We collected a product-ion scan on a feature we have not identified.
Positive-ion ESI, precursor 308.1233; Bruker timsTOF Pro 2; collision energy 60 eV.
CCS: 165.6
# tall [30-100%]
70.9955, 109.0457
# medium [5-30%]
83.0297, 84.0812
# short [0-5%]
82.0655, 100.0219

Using [M+H]+, the arithmetic 308.1233 - 1.0073 gives 307.1160 Da for M.
Elemental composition C15H18FN3OS (+1.8 ppm, RDBE 8), picked from 36 formulas within 10 ppm.
Interpreting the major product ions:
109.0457 C7H6F+, loss of C8H13N3OS; fluorobenzyl
84.0812 C5H10N+, loss of C10H9FN2OS; tetrahydropyridinium (piperidine type)
What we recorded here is 4-[(2-fluorophenyl)methoxy]-1-[(1,2,3-thiadiazol-4-yl)methyl]piperidine, with formula C15H18FN3OS and SMILES Fc1ccccc1COC1CCN(Cc2csnn2)CC1.
Isomers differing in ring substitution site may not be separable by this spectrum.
